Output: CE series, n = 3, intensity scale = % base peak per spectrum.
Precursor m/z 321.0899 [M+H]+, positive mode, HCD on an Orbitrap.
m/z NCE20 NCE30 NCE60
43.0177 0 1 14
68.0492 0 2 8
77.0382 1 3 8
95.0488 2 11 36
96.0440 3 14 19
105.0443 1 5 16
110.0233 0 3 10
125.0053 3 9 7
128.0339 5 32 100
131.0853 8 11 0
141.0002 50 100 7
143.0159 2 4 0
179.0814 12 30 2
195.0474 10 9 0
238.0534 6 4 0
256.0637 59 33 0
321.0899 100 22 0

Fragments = 195.0474 C10H11O2S+; 179.0814 C9H11N2O2+; 141.0002 C6H5O2S+; 105.0443 C6H5N2+; 96.0440 C5H6NO+
Formula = C15H16N2O4S
Smiles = Cc1cc(C(=O)N2CCC(S(=O)(=O)c3ccccc3)C2)no1
